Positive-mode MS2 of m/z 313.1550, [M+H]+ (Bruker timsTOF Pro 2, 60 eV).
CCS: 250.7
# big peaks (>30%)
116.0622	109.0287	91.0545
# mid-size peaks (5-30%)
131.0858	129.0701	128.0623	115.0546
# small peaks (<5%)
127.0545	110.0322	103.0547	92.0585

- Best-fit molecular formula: C18H20N2O3
- Resolved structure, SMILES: c1cc(C2CC2)ccc1CNC(=O)CNC(=O)c1ccoc1C
- What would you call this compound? N-[(4-cyclopropylphenyl)methyl]-2-[(2-methylfuran-3-yl)formamido]acetamide
